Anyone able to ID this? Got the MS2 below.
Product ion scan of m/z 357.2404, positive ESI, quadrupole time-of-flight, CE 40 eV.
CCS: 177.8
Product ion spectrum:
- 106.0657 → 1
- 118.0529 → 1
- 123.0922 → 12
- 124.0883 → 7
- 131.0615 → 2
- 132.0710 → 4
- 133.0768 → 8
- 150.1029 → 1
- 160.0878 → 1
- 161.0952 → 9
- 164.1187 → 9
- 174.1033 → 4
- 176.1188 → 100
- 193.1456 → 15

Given [M+H]+, one obtains M = 357.2404 - 1.0073 = 356.2331 Da.
Entry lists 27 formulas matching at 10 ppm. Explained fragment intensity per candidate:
C16H29FN6O2 -1.3 ppm, 96%
C19H28N6O +1.9 ppm, 98%
C19H33FN2OS +9.4 ppm, 99%
Fragment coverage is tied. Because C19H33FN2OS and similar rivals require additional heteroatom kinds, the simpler C19H28N6O is chosen (+1.9 ppm; RDBE 9).
Explaining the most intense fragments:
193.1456 C10H17N4+, loss of C9H12N2O
176.1188 C10H14N3+, loss of C9H15N3O
174.1033 C10H12N3+, loss of C9H17N3O
164.1187 C9H14N3+, loss of C10H15N3O
133.0768 C8H9N2+, loss of C11H20N4O
124.0883 C6H10N3+, loss of C13H19N3O
123.0922 C7H11N2+, loss of C12H18N4O
So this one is 1-{2-[6-(dimethylamino)pyridazin-3-yl]pyrrolidin-1-yl}-3-(1,3,5-trimethyl-1H-pyrazol-4-yl)propan-1-one, C19H28N6O, with SMILES Cc1nn(C)c(C)c1CCC(=O)N1CCCC1c1ccc(N(C)C)nn1.
